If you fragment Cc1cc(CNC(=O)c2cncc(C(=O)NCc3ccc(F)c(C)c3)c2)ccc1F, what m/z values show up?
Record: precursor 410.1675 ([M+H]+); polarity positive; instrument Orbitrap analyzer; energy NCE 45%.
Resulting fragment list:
123.0604: 100.0, 138.0713: 44.2, 273.1041: 40.8,
136.0393: 12.7, 245.1089: 8.0, 108.0443: 4.5,
410.1682: 2.4
